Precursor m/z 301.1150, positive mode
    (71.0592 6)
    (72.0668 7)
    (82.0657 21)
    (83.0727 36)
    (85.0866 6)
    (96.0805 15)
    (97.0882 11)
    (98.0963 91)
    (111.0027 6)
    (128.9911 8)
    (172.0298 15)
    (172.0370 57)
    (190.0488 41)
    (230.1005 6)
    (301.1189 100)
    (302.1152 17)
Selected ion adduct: [M+Na]+
Neutral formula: C14H18N2O4
Assign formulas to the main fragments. 172.0370 C8H7NNaO2+, 98.0963 C6H12N+, 97.0882 C6H11N+, 96.0805 C6H10N+, 83.0727 C5H9N+, 82.0657 C5H8N+
From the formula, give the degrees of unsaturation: 7
Suggested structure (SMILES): C1CC1CC(NC(=O)Cn1ccc(C)cc1=O)C(=O)O
MS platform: Bruker timsTOF Pro 2
CE: stepped 20/40/60 eV
CCS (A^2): 167.3
